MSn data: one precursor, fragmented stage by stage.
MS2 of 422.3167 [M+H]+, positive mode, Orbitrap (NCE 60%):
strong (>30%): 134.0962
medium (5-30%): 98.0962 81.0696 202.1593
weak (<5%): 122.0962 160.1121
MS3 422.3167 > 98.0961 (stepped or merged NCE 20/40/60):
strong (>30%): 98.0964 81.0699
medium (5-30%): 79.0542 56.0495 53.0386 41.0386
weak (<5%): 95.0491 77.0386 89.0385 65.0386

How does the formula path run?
C27H40N3O+ -(C21H28N2O)-> C6H12N+
1. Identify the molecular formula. C27H39N3O
2. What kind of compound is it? Benzene and substituted derivatives / N-phenylureas
3. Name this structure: Nevanimibe
4. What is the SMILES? CC(C)c1cccc(C(C)C)c1NC(=O)NCC1(c2ccc(N(C)C)cc2)CCCC1
